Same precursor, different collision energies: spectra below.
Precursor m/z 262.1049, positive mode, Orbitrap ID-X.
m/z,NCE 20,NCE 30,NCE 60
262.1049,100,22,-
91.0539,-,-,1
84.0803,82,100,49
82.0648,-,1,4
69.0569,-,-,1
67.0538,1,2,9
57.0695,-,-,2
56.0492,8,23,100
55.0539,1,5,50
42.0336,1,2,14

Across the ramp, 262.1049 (C12H15F3NO2+) is the base peak at the low end and 56.0492 (C3H6N+) at the high end.
1. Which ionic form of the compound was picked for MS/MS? [M+H]+
2. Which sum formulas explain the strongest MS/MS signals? 84.0803 C5H10N+; 56.0492 C3H6N+; 55.0539 C4H7+; 42.0336 C2H4N+
3. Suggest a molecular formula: C12H14F3NO2
4. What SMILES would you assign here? FC(F)(F)Oc1ccc(OC2CCNCC2)cc1
